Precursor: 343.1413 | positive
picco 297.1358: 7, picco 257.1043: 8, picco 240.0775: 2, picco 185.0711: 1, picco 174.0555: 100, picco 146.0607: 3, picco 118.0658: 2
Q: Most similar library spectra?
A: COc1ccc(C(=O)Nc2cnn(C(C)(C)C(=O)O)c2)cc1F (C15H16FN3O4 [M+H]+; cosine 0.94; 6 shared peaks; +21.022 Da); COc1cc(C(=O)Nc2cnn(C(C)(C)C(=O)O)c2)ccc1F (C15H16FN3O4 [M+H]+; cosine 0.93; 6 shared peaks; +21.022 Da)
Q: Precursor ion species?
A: [M+H]+
Q: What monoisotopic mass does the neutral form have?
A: 342.1328
Q: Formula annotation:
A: C17H18N4O4
Q: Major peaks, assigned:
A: 297.1358 C16H17N4O2+, 257.1043 C13H13N4O2+, 174.0555 C10H8NO2+, 146.0607 C9H8NO+
Q: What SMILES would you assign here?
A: CC(C)(C(=O)O)n1cc(NC(=O)c2ccc3c(c2)CCC(=O)N3)cn1
Q: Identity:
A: 2-methyl-2-[4-(2-oxo-1,2,3,4-tetrahydroquinoline-6-amido)-1H-pyrazol-1-yl]propanoic acid
Q: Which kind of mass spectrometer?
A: Bruker timsTOF Pro 2
Q: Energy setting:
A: 40 eV
Q: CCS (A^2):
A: 192.8
